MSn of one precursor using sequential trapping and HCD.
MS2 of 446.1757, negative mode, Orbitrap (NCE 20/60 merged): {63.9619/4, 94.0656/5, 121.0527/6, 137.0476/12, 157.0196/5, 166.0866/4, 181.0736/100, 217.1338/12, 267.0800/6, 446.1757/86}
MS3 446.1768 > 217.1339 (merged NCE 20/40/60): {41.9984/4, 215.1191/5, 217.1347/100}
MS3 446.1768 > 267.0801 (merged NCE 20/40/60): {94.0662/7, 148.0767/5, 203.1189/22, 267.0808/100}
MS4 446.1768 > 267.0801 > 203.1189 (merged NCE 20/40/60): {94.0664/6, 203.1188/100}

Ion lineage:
C22H28N3O5S- -(C9H11NO4S)-> C13H17N2O-
C22H28N3O5S- -(C10H13NO2)-> C12H15N2O3S- -(O2S)-> C12H15N2O-
1. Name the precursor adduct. [M-H]-
2. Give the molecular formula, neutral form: C22H29N3O5S
3. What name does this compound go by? ETHYL 4-{[4-(BENZYLCARBAMOYL)PIPERIDIN-1-YL]SULFONYL}-2,5-DIMETHYL-1H-PYRROLE-3-CARBOXYLATE
4. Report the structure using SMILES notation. O=C(NCc1ccccc1)C1CCN(S(=O)(=O)c2c(C)[nH]c(C)c2C(=O)OCC)CC1
